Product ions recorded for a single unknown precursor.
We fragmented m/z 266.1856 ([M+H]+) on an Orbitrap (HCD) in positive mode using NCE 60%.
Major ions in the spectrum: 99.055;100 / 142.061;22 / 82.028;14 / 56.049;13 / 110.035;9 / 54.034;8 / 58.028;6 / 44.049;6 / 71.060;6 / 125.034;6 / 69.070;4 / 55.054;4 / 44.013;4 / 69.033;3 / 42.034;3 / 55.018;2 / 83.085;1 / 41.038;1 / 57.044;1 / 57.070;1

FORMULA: C14H23N3O2
SMILES: CCC(NC(=O)c1cc(=O)[nH]n1C)C1CCCCC1
